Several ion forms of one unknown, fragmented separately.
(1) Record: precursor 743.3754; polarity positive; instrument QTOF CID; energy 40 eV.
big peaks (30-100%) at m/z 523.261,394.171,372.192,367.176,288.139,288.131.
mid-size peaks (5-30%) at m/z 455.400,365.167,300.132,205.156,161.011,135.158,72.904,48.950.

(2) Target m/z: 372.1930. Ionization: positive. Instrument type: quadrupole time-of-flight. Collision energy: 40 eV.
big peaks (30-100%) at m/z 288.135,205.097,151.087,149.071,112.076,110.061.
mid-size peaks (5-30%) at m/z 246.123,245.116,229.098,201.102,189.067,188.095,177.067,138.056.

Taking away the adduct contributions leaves 371.1841 from 743.3754 as [2M+H]+, 371.1857 from 372.1930 as [M+H]+.
formula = C20H25N3O4
fragments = from the [M+H]+ precursor, 288.135 C15H18N3O3+; 205.097 C11H13N2O2+; 149.071 C8H9N2O+; 112.076 C6H10NO+; 110.061 C6H8NO+
smiles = Cc1noc(C)c1CC(=O)Nc1ccc2c(c1)N(C(=O)C(C)(C)C)CCO2
